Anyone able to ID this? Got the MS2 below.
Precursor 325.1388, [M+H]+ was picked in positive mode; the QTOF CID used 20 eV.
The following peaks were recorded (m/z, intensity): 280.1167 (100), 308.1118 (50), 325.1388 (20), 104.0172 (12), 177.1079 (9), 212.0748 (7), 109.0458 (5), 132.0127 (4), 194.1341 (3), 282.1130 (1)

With [M+H]+ as the ion type, we get M = 325.1388 - 1.0073 = 324.1315.
Mass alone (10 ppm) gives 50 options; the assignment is C16H21FN2O2S, error +2.3 ppm, RDBE 7.
Breaking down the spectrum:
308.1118 C16H19FNO2S+, loss of ammonia (H3N)
280.1167 C15H19FNOS+, loss of formamide (or NH3 + CO) (CH3NO)
212.0748 C10H14NO2S+, loss of C6H8FN
177.1079 C12H14F+, loss of C4H8N2O2S
104.0172 C3H6NOS+, loss of C13H16FNO
Structural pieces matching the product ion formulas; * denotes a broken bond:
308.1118 *C(=O)CSCC(=O)NCC1(c2ccc(F)cc2)CCCC1
280.1167 *CSCC(=O)NCC1(c2ccc(F)cc2)CCCC1
212.0748 *C(=O)CSCC(=O)NCC1(*)CCCC1
177.1079 *CC1(c2ccc(F)cc2)CCCC1
It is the C16H21FN2O2S compound drawn as NC(=O)CSCC(=O)NCC1(c2ccc(F)cc2)CCCC1.
